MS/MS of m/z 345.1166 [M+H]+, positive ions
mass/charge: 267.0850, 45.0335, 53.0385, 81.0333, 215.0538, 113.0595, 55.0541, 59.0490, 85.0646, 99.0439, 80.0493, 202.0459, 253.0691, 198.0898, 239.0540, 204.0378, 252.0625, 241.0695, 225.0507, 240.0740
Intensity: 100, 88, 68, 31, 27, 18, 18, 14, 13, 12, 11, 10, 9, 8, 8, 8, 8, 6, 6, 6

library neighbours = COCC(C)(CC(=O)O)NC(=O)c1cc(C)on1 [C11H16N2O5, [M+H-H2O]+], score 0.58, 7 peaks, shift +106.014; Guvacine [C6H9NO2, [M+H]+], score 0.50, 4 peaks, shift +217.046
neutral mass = 344.1096
formula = C14H15F3N4O3
fragments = 267.0850 C12H10F3N4+, 215.0538 C8H6F3N4+, 81.0333 C5H5O+, 53.0385 C4H5+, 45.0335 C2H5O+
groups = carboxylic acid, methoxy, pyrrolidine, pyrazole, trifluoromethyl
smiles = C1CN(c2nccn3nc(C(F)(F)F)cc23)CC1(COC)C(=O)O
instrument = Orbitrap ID-X
collision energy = 60% (normalized)
